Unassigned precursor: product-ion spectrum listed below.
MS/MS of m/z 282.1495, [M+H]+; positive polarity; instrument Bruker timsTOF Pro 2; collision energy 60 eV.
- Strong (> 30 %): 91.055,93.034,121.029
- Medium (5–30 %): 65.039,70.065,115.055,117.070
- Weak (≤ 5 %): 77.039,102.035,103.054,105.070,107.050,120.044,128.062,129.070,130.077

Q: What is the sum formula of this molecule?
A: C18H19NO2
Q: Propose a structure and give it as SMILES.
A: O=C(c1ccccc1O)N1CCCC1Cc1ccccc1
Q: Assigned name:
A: 2-(2-benzylpyrrolidine-1-carbonyl)phenol
